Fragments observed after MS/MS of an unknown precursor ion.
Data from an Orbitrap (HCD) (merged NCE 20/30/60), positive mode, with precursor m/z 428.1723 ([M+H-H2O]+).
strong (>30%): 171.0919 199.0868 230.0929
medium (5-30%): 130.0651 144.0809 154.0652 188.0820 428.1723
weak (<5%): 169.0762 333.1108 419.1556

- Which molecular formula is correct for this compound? C24H23N5O4
- Identify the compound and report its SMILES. CC1NC2N(C1=O)c1ccccc1C2(O)CC1C(=O)NC(C)c2nc3ccccc3c(=O)n21
- What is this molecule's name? Fumiquinazoline a
